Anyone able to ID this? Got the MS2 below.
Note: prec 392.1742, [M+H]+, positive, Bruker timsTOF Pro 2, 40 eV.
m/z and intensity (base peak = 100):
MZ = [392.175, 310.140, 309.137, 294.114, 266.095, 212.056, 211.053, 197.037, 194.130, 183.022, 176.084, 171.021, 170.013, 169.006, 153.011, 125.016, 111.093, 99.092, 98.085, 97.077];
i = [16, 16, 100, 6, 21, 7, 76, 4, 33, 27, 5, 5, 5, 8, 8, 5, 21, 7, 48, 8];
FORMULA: C20H26ClN3O3
SMILES: Cc1cc(CN2CCN(CCc3cc(Cl)c4c(c3)OCCCO4)CC2)no1
NAME: 1-[2-(9-chloro-3,4-dihydro-2H-1,5-benzodioxepin-7-yl)ethyl]-4-[(5-methyl-1,2-oxazol-3-yl)methyl]piperazine
